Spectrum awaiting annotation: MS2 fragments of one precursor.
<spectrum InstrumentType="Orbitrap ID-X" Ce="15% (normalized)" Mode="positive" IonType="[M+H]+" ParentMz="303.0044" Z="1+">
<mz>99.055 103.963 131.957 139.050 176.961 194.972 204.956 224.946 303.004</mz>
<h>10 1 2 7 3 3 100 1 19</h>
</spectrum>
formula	C9H10N4O2S3
smiles	CSc1nsc(SCC(=O)Nc2cc(C)on2)n1
